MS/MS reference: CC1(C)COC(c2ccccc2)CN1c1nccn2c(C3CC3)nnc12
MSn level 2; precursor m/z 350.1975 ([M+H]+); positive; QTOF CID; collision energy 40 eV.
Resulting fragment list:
>30%: 211.098 / 278.140 | 5-30%: 91.055 / 108.056 / 133.052 / 167.061 / 169.077 / 174.078 / 175.086 / 184.088 / 194.072 / 210.090 / 251.130 | <5%: 94.041 / 118.065 / 121.051 / 157.077 / 161.082 / 170.075 / 176.093
CCS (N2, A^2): 184.7
